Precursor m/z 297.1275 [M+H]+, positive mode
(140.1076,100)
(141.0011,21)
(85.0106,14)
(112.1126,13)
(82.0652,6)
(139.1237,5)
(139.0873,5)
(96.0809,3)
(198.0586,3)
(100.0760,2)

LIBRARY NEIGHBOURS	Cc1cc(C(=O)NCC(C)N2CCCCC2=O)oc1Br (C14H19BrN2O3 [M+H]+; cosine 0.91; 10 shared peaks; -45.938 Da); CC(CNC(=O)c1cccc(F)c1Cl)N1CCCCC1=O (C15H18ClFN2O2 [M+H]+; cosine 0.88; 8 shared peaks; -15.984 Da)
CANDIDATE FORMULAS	C14H20N2O3S (+2.6 ppm), C8H21N6O2PS (+6.1 ppm), C13H23Cl2FN2 (-6.8 ppm), C11H24N2O3S2 (-8.8 ppm); 32 CHNOPSFCl formulas within 10 ppm
FORMULA	C14H20N2O3S
SMILES	CSc1ccc(C(=O)NCC(C)N2CCCCC2=O)o1
INSTRUMENT	Bruker timsTOF Pro 2
COLLISION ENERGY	40 eV
CCS	170.4
